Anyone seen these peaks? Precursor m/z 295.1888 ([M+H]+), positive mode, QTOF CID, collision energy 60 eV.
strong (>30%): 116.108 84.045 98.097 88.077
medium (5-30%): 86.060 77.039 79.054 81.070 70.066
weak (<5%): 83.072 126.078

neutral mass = 294.1804
precursor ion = C13H23N6O2+
fragments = 116.108 C6H14NO+; 98.097 C6H12N+; 88.077 C4H10NO+; 86.060 C4H8NO+; 84.045 C4H6NO+; 81.070 C6H9+; 79.054 C6H7+; 70.066 C4H8N+
formula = C13H22N6O2
rdbe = 6
smiles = CC1COCCCN1C(=O)NCc1nnnn1CC1CC1
